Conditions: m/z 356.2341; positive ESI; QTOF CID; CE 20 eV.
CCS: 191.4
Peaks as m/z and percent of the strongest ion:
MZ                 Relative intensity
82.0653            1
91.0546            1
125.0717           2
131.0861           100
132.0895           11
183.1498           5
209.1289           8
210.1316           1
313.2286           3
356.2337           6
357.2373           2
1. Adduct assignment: [M+H]+
2. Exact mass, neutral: 355.2260
3. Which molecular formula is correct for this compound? C21H29N3O2
4. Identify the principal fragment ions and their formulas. 209.1289 C11H17N2O2+; 183.1498 C10H19N2O+; 131.0861 C10H11+
5. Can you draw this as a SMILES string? O=C(NCc1ccc(C2CC2)cc1)N1CCC(N2CCCCC2=O)CC1
